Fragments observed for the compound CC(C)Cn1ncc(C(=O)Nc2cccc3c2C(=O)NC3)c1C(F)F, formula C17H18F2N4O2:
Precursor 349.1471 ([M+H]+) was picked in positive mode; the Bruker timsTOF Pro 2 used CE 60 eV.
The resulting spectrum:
| m/z | rel. int. | ion |
|---|---|---|
| 145.021 | 100 | C5H3F2N2O+ |
| 125.015 | 26 | C5H2FN2O+ |
| 98.004 | 10 |  |
| 69.014 | 6 |  |
| 95.024 | 2 |  |
Collision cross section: 177.5
